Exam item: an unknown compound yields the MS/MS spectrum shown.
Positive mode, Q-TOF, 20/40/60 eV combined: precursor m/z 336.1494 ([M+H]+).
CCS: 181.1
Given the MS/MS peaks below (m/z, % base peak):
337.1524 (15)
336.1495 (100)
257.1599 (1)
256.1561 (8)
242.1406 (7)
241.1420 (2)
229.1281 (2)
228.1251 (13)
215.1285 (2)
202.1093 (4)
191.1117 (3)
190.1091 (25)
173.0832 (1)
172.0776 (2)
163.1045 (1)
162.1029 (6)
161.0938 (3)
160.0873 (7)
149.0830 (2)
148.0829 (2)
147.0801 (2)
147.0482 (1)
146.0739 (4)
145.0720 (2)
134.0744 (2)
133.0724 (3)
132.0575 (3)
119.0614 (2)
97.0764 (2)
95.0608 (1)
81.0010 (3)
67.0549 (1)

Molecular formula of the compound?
C15H21N5O2S
Candidate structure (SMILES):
O=S(C)(=O)CC1(CNc2ccc(-n3nc(C)cc3C)nn2)CC1
